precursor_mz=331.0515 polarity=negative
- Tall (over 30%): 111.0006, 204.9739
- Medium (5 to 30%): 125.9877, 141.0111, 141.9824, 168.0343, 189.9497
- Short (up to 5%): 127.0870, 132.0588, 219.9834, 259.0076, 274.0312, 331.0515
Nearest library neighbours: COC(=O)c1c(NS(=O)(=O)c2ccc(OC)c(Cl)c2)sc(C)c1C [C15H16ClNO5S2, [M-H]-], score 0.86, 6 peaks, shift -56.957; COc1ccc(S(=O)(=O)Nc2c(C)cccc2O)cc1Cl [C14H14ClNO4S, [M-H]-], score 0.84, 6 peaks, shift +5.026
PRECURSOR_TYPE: [M-H]-
Candidate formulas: C11H13FN4O5S (-0.9 ppm), C13H20Cl2F2OS (+2.3 ppm), C13H17ClN2O4S (-2.9 ppm), C19H12N2O2S (-9.6 ppm), C12H11F3N4O2S (+9.9 ppm); 101 CHNOPSFCl formulas within 10 ppm
What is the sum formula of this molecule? C13H17ClN2O4S
Top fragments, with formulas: 274.0312 C11H13ClNO3S-, 204.9739 C7H6ClO3S-, 189.9497 C6H3ClO3S-, 141.0111 C7H6ClO-, 111.0006 C6H4Cl-
Equivalents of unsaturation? 6
Top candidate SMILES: COc1ccc(S(=O)(=O)NC2C(=O)NCC2(C)C)cc1Cl
Instrument: Bruker timsTOF Pro 2
Which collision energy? 40 eV
CCS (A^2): 175.5
